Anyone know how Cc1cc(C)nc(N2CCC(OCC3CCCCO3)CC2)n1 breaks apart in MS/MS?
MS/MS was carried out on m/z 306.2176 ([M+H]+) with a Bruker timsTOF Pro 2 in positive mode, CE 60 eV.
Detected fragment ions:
m/z 67.0290 (8); m/z 80.0495 (4) C5H6N+; m/z 94.0651 (10) C6H8N+; m/z 107.0605 (73) C6H7N2+; m/z 109.0758 (11) C6H9N2+; m/z 124.0865 (6) C6H10N3+;
m/z 135.0918 (6) C8H11N2+; m/z 136.0873 (100) C7H10N3+; m/z 148.0874 (11) C8H10N3+; m/z 162.1032 (65) C9H12N3+; m/z 174.1031 (7) C10H12N3+; m/z 190.1341 (4) C11H16N3+
CCS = 173.4
